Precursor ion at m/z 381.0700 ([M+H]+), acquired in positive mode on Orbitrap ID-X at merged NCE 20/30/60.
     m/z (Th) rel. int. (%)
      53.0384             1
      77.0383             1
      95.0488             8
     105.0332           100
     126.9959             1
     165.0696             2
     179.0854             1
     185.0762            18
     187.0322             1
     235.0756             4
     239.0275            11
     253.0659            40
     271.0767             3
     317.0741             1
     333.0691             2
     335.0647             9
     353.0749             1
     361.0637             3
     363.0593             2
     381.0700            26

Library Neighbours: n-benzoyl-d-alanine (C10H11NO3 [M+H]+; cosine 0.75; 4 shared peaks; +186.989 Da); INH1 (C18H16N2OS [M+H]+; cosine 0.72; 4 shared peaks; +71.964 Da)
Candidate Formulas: C20H13FN2O3S (-1.0 ppm), C11H19ClF2N2O6S (+1.8 ppm), C14H24Cl2F2OS2 (+3.6 ppm); 92 CHNOPSFCl formulas within 5 ppm
Formula: C20H13FN2O3S
Fragments: 361.0637 C20H13N2O3S+; 335.0647 C19H12FN2OS+; 253.0659 C16H10FO2+; 239.0275 C13H7N2OS+; 235.0756 C16H11O2+
Rdbe: 15
Groups: lactam, ketone, benzene ring, thiazole, aryl fluoride
Smiles: O=C1C(=O)N(c2nccs2)C(c2ccccc2F)C1=C(O)c1ccccc1
